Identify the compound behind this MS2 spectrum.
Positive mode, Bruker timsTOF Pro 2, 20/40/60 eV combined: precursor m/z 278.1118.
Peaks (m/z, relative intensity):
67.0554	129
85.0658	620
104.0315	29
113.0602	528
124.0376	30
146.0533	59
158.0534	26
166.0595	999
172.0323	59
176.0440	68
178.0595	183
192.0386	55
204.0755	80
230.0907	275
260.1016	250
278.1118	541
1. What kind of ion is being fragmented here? [M+H]+
2. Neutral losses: H2O (water) to 260.1016
3. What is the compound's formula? C11H14F3N3O2
4. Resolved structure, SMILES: Cn1nc(NC(=O)C2CCCOC2)cc1C(F)(F)F
5. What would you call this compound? N-[1-methyl-5-(trifluoromethyl)-1H-pyrazol-3-yl]oxane-3-carboxamide
